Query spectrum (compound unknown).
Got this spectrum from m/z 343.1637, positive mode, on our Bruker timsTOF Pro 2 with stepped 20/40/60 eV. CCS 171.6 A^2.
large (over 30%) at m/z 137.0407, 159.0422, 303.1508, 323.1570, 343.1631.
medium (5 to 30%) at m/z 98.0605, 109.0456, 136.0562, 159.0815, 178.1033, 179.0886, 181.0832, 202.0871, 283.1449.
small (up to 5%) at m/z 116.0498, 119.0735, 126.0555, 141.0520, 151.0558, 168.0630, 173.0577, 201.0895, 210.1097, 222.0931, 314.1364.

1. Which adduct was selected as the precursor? [M+H]+
2. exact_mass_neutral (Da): 342.1555
3. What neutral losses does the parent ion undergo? FH (hydrogen fluoride) to 323.1570
4. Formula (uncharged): C17H21F3N2O2
5. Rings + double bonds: 7
6. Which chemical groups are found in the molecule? amide; lactam; benzene ring; trifluoromethyl
7. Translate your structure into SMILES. CC(C)(CNC(=O)C1CCC(=O)NC1)c1cccc(C(F)(F)F)c1
